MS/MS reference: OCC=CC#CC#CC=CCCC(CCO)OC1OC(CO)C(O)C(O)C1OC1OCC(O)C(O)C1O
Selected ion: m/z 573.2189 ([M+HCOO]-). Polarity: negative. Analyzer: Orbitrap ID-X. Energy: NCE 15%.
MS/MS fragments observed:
# Abundant (>30%)
149.0447 [C5H9O5-] / 233.0656 [C9H13O7-] / 191.0550 [C7H11O6-] / 311.0975 [C11H19O10-]
# Less abundant (5-30%)
293.0869 [C11H17O9-] / 527.2120 [C25H35O12-] / 89.0238 [C3H5O3-] / 131.0342 [C5H7O4-]
